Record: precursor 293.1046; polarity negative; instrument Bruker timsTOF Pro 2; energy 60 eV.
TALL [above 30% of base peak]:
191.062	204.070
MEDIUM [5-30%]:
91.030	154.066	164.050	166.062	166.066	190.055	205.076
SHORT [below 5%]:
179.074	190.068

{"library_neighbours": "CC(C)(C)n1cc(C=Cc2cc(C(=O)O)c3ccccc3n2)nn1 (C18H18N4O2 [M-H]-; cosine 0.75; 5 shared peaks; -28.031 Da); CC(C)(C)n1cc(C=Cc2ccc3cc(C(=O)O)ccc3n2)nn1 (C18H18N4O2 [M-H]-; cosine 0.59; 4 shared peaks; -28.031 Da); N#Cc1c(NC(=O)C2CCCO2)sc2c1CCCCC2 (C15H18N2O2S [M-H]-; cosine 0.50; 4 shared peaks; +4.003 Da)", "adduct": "[M-H]-", "neutral_mass": "294.1117", "formula": "C16H14N4O2", "precursor_ion": "C16H13N4O2-", "fragments": "166.066 C12H8N-; 164.050 C12H6N-; 154.066 C11H8N-; 91.030 C5H3N2-", "smiles": "Cc1c(C=Cc2cnnn2C)nc2ccccc2c1C(=O)O"}
